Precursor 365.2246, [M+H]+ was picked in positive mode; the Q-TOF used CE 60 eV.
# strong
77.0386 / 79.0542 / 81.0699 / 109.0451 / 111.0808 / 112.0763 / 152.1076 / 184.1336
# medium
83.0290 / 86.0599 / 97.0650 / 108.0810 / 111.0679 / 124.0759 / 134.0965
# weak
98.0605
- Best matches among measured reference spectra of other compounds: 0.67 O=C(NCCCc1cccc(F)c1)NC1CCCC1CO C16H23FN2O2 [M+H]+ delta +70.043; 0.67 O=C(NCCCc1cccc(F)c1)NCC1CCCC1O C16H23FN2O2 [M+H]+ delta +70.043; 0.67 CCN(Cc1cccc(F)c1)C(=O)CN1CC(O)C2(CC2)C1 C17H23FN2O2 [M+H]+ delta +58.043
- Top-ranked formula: C20H29FN2O3
- SMILES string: CCN(Cc1cccc(F)c1)C(=O)CN1CCOC2CCC(OC)CC21
- Proposed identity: N-ethyl-N-[(3-fluorophenyl)methyl]-2-(6-methoxy-octahydro-2H-1,4-benzoxazin-4-yl)acetamide
